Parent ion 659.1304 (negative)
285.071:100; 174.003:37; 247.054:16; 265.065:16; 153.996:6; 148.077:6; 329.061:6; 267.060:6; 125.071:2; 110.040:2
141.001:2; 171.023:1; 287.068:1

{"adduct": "[2M-H]-", "formula": "C13H15FN2O5S", "precursor_ion": "C26H29F2N4O10S2-", "rdbe": "7", "groups": "carboxylic acid; amide; sulfonamide; benzene ring; aryl fluoride", "smiles": "N(C1CCC(C(N)=O)C1)S(=O)(=O)c1ccc(C(=O)O)cc1F", "instrument": "Bruker timsTOF Pro 2", "collision_energy": "60 eV", "ccs": "229.9"}
